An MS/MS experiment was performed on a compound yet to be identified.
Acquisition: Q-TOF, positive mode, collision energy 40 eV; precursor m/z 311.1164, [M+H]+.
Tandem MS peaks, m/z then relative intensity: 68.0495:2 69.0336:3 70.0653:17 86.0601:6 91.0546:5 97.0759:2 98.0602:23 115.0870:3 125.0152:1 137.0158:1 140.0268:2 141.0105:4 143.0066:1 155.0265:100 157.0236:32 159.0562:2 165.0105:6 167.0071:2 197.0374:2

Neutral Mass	310.1084
Fragments	165.0105 C9H6ClO+, 155.0265 C8H8ClO+, 98.0602 C5H8NO+, 91.0546 C7H7+, 86.0601 C4H8NO+, 70.0653 C4H8N+, 69.0336 C4H5O+
Diagnostic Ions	91.0546 = benzyl/tropylium, 70.0653 = pyrrolinium (proline/pyrrolidine immonium)
Formula	C15H19ClN2O3
Groups	ester; amide; methoxy; secondary amine; benzene ring; pyrrolidine; aryl chloride
Smiles	COC(=O)CC(NC(=O)C1CCNC1)c1ccc(Cl)cc1
